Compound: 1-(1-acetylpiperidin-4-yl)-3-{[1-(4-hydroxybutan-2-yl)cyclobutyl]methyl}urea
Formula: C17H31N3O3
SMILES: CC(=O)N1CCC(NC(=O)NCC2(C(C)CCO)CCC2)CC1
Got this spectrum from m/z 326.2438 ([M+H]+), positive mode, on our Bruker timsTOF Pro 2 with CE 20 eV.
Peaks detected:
143.119 1.00 <C7H15N2O+>, 326.244 0.20 <C17H32N3O3+>, 126.092 0.11 <C7H12NO+>, 158.155 0.08 <C9H20NO+>, 169.098 0.06 <C8H13N2O2+>, 123.118 0.04 <C9H15+>, 81.070 0.03 <C6H9+>, 84.081 0.02 <C5H10N+>
CCS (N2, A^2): 174.6
